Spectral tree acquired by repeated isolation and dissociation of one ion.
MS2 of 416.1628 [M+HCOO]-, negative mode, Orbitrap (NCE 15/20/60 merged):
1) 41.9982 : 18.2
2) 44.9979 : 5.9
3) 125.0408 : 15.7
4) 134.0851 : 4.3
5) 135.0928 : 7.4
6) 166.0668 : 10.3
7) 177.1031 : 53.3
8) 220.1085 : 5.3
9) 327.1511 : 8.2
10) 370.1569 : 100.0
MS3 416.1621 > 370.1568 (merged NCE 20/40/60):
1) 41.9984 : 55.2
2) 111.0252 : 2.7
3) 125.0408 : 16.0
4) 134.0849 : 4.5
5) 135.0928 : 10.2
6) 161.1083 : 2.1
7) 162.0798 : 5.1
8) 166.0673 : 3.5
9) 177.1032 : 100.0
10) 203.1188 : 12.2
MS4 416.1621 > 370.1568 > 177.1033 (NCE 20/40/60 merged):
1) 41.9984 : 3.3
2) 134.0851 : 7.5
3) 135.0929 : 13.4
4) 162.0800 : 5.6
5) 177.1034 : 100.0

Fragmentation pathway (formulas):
C21H23FN3O5- -(CH2O2)-> C20H21FN3O3- -(C10H8FNO2)-> C10H13N2O-
Formula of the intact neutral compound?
C20H22FN3O3
Suggested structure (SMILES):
CC(=O)Nc1c(C)cc(NC(=O)NC2COc3ccc(F)cc3C2)cc1C
